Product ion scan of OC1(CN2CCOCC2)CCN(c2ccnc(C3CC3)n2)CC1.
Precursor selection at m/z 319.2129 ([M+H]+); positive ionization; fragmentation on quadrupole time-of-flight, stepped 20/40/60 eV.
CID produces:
100.0761 ... 3 / 119.0608 ... 4 / 120.0694 ... 4 / 134.0725 ... 3 / 136.0875 ... 2 / 148.0874 ... 15 / 162.1030 ... 3 / 184.1333 ... 7 / 202.1342 ... 14 / 214.1344 ... 4 / 216.1499 ... 4 / 218.1290 ... 15 / 232.1447 ... 4 / 319.2134 ... 100.
CCS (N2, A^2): 183.8
